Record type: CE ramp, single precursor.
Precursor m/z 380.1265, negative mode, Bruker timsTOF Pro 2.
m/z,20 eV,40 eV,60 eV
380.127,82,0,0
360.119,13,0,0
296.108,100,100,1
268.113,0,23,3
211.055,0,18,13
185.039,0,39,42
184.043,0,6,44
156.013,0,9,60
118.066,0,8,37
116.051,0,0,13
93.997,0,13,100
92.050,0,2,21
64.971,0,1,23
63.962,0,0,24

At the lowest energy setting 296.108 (C13H18N3O3S-) is the base peak; at the highest, 93.997 (CH4NO2S-) is.
ADDUCT	[M-H]-
FRAGMENTS	360.119 C15H20F2N3O3S-, 296.108 C13H18N3O3S-, 268.113 C12H18N3O2S-, 211.055 C9H11N2O2S-, 185.039 C7H9N2O2S-, 184.043 C8H10NO2S-, 156.013 C6H6NO2S-, 118.066 C8H8N-
FORMULA	C15H22F3N3O3S
NAME	N-methyl-2-[4-(4,4,4-trifluoro-2-hydroxybutyl)piperazin-1-yl]benzene-1-sulfonamide
SMILES	CNS(=O)(=O)c1ccccc1N1CCN(CC(O)CC(F)(F)F)CC1
